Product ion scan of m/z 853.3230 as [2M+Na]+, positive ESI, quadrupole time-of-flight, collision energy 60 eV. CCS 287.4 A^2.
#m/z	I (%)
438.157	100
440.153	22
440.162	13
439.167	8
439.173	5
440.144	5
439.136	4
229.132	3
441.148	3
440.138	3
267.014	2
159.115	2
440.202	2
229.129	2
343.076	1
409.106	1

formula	C22H26ClN3O3
rdbe	11
smiles	CN(Cc1ccccc1N1CCOCC1)C(=O)CCNC(=O)c1ccc(Cl)cc1
